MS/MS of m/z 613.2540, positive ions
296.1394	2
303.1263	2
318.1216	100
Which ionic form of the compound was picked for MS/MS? [2M+Na]+. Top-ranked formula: C17H17N3O2. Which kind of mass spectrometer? Bruker timsTOF Pro 2. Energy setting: 20/40/60 eV combined. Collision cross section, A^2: 243.0.
